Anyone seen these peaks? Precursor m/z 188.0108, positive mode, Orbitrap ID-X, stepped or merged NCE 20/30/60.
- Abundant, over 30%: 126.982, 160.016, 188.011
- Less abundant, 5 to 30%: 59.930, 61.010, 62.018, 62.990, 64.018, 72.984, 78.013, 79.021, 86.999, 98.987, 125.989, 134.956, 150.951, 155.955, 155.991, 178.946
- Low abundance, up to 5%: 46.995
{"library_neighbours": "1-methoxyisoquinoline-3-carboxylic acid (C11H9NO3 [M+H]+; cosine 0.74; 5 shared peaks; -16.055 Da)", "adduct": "[M+H]+", "neutral_mass": "187.0036", "formula": "C7H6ClNO3", "fragments": "160.016 C6H7ClNO2+, 126.982 C5H2ClNO+, 98.987 C4H2ClN+", "neutral_losses": "CO (carbon monoxide) to 160.016", "smiles": "COc1ccc(Cl)c(C(=O)O)n1"}
